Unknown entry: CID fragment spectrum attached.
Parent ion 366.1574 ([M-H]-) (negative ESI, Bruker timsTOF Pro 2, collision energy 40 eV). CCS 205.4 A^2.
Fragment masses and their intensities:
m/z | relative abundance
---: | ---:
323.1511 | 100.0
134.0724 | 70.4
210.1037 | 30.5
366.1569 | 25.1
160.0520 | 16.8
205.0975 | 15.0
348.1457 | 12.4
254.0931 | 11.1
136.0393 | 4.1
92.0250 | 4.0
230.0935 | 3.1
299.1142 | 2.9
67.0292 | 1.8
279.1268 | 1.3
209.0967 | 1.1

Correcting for [M-H]-, the parent compound comes out at 366.1574 + 1.0073 = 367.1647 Da.
Got 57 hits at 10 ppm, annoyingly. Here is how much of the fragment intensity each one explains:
C19H21N5O3 +0.6 ppm, 100%
C14H22ClN9O +3.0 ppm, 100%
C13H22N9O2P +3.5 ppm, 100%
Candidate C19H21N5O3 preferred (+0.6 ppm, RDBE 12); candidates such as C14H22ClN9O achieve the same coverage only with more heteroatom kinds.
Fragment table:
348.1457 C19H18N5O2-, loss of water (H2O)
323.1511 C18H19N4O2-, loss of isocyanic acid (CHNO)
210.1037 C13H12N3-, loss of C6H8N2O3
205.0975 C11H13N2O2-, loss of C8H7N3O
160.0520 C8H6N3O-, loss of C11H14N2O2
134.0724 C7H8N3-, loss of C12H12N2O3
92.0250 C4H2N3-, loss of C15H18N2O3
The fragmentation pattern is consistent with Nc1nc(C2CC2)ncc1C(=O)Nc1cccc(C(=O)N2CCOCC2)c1, formula C19H21N5O3.
